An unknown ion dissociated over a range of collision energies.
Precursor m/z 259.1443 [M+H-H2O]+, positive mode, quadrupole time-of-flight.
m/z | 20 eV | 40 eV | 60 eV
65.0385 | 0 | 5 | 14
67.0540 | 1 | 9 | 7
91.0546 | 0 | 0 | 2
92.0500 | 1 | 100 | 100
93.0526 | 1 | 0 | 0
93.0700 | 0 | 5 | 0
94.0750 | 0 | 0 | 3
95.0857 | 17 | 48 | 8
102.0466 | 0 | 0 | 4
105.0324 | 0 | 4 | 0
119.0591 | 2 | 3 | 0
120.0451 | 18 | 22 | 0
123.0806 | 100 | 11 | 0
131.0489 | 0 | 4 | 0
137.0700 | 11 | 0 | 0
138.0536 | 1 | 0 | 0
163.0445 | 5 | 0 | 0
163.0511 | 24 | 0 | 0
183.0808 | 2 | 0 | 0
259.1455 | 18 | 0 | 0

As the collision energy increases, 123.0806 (C8H11O+) gives way to 92.0500 (C6H6N+) as the dominant ion.
- Provide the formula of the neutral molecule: C15H20N2O3
- Deduced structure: Cc1cccc(C(=O)NC2(C)CCCCC2C(=O)O)n1
- Title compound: 2-methyl-2-(6-methylpyridine-2-amido)cyclohexane-1-carboxylic acid
